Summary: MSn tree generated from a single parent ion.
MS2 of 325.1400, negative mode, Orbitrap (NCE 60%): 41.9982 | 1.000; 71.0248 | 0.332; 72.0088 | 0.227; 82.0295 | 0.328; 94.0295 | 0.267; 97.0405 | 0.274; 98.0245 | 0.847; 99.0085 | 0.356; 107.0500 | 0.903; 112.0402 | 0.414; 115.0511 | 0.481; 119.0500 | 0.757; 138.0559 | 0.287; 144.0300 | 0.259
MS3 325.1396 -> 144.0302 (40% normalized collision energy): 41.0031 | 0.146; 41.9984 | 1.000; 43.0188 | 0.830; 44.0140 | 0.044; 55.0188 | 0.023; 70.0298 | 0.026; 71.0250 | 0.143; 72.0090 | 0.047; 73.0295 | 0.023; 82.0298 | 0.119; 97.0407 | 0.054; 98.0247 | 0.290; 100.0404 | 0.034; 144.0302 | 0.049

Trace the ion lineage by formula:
C15H21N2O6- -(C10H15NO2)-> C5H6NO4-
1. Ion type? [M-H]-
2. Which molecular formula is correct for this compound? C15H22N2O6
3. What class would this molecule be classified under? Carboxylic acids and derivatives / Amino acids, peptides, and analogues
4. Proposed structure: CC(NC(=O)C(N)CC(O)C(=O)O)C(O)C12CC1CC=CC2=O
